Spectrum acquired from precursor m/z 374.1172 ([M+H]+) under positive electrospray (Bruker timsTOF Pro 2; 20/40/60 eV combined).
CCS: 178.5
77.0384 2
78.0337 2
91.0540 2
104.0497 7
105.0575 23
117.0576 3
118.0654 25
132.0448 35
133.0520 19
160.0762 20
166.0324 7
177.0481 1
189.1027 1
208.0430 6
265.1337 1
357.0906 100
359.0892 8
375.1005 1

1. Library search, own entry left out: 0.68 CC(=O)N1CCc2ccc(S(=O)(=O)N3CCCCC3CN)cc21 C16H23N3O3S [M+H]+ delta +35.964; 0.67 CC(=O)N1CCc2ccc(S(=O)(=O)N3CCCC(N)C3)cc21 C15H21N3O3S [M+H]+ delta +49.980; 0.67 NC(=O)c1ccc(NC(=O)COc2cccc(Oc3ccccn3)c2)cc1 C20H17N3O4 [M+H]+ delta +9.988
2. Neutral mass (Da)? 373.1096
3. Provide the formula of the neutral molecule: C18H19N3O4S
4. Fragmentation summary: 357.0906 C18H17N2O4S+; 160.0762 C10H10NO+; 132.0448 C8H6NO+; 118.0654 C8H8N+; 105.0575 C7H7N+
5. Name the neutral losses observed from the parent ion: H3N (ammonia) to 357.0906
6. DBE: 11
7. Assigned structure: CC(=O)N1CCc2ccc(S(=O)(=O)N(C)c3ccc(C(N)=O)cc3)cc21
8. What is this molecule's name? 4-(N-methyl-1-acetyl-2,3-dihydro-1H-indole-6-sulfonamido)benzamide
